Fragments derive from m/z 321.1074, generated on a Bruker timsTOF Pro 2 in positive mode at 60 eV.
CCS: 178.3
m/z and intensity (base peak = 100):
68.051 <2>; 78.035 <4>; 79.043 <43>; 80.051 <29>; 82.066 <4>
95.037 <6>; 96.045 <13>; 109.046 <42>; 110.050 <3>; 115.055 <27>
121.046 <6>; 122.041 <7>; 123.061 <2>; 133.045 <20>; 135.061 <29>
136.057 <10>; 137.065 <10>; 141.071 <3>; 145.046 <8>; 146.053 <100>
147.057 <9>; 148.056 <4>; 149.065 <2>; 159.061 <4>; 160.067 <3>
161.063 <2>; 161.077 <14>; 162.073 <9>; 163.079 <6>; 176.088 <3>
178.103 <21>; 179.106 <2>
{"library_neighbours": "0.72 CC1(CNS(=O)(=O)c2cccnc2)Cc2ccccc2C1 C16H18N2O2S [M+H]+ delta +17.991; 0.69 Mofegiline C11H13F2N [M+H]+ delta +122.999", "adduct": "[M+H]+", "candidate_formulas": "C18H21ClOS (-0.1 ppm), C9H17N6O5P (+1.0 ppm), C8H19ClF2N6OS (+1.1 ppm), C16H17FN2O2S (+2.0 ppm), C9H20ClF2N4O2P (+6.5 ppm); 68 CHNOPSFCl formulas within 10 ppm", "formula": "C16H17FN2O2S", "precursor_ion": "C16H18FN2O2S+", "diagnostic_ions": "109.046 = fluorobenzyl", "groups": "sulfonamide, benzene ring, pyridine, pyrrolidine, aryl fluoride", "smiles": "CC1CC(c2ccc(F)cc2)CN1S(=O)(=O)c1cccnc1"}
